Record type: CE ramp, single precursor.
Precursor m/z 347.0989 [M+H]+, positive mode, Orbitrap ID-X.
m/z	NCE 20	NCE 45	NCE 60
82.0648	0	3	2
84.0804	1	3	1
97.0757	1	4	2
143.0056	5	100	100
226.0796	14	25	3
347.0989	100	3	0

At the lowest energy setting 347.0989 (C15H21ClFN2O2S+) is the base peak; at the highest, 143.0056 (C7H5ClF+) is.
- Fragmentation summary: 226.0796 C12H14ClFN+; 143.0056 C7H5ClF+
- What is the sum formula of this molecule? C15H20ClFN2O2S
- Write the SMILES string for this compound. O=S(=O)(NC1CCCN(Cc2c(F)cccc2Cl)C1)C1CC1
